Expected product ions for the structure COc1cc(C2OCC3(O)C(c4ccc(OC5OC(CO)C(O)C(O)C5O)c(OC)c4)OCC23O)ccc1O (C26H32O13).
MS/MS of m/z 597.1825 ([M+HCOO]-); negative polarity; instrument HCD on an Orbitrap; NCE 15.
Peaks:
{193.049, 0.05}[C10H9O4-] {195.065, 0.16}[C10H11O4-] {265.147, 0.03}
{389.122, 1.00}[C20H21O8-] {551.175, 0.04}[C26H31O13-]
